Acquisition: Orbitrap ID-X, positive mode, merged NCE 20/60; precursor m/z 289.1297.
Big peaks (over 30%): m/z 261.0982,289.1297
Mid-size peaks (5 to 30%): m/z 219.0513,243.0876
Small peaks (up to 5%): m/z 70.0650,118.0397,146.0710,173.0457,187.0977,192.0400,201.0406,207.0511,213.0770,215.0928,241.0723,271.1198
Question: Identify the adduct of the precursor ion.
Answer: [M+H]+
Question: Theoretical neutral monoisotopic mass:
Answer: 288.1222
Question: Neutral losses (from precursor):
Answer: C2H4 (ethylene) to 261.0982; C3H6O2 (C3H6O2 (methyl acetate or propionic acid)) to 215.0928
Question: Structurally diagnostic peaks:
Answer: 70.0650 = pyrrolinium (proline/pyrrolidine immonium)
Question: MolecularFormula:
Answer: C14H16N4O3
Question: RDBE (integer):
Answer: 9
Question: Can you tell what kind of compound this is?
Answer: Organoheterocyclic compounds > Pyridopyrimidines
Question: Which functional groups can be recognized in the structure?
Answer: carboxylic acid, aniline nitrogen, pyridine, pyrrolidine, pyrimidine
Question: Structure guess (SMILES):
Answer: CCn1cc(C(=O)O)c(=O)c2cnc(N3CCCC3)nc21
Question: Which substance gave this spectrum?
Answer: piromidic acid
